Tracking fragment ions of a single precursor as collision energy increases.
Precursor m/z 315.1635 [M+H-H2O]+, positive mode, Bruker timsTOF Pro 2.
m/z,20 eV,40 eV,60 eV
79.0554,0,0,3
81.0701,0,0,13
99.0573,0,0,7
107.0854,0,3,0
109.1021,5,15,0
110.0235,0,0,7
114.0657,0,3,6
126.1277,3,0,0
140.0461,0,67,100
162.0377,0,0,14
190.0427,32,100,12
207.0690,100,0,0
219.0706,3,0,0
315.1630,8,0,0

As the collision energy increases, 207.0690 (C6H9F2N4O2+) gives way to 140.0461 (C5H6N3O2+) as the dominant ion.
{"fragments": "207.0690 C6H9F2N4O2+; 190.0427 C6H6F2N3O2+; 140.0461 C5H6N3O2+; 109.1021 C8H13+; 81.0701 C6H9+", "formula": "C14H22F2N4O3", "smiles": "Cn1nc(NC(=O)NCC2(O)CCCCCC2)cc1OC(F)F"}
